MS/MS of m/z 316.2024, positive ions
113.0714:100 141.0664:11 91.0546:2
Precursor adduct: [M+H]+
Possible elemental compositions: C11H25N9S (-0.8 ppm), C18H25N3O2 (+1.4 ppm), C13H28F3N3S (-1.5 ppm), C13H26ClN7 (+4.1 ppm), C13H25F4N3O (+5.5 ppm); 18 CHNOPSFCl formulas within 10 ppm
Formula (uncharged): C18H25N3O2
Fragmentation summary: 141.0664 C6H9N2O2+; 113.0714 C5H9N2O+
RDBE: 8
Propose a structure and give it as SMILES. O=C(CN1CCCNC1=O)NC1CCCC1Cc1ccccc1
Instrument: Bruker timsTOF Pro 2
Which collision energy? 40 eV
Collision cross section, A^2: 174.5
